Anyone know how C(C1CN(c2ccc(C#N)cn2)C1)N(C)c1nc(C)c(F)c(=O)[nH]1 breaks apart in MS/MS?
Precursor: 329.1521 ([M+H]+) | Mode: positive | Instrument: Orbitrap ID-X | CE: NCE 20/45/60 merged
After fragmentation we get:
major [above 30% of base peak] at m/z 170.0724; 329.1517.
moderate [5-30%] at m/z 114.0348; 132.0555; 172.0868; 210.1038.
minor [below 5%] at m/z 127.0301; 141.0457; 153.0457; 158.0723; 198.1035.
